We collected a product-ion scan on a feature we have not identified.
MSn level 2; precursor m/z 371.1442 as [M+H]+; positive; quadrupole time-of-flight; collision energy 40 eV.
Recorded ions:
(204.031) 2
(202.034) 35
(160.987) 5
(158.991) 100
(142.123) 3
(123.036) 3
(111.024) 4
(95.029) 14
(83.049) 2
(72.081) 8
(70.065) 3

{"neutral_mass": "370.1363", "precursor_ion": "C17H24FN2O4S+", "fragments": "202.034 C8H9FNO2S+; 158.991 C6H4FO2S+; 95.029 C6H4F+; 72.081 C4H10N+; 70.065 C4H8N+", "formula": "C17H23FN2O4S", "rdbe": "7", "groups": "amide, sulfonamide, benzene ring, aryl fluoride", "smiles": "O=S(=O)(NC(C)C(=O)N(CC1CCOC1)C1CC1)c1ccccc1F"}
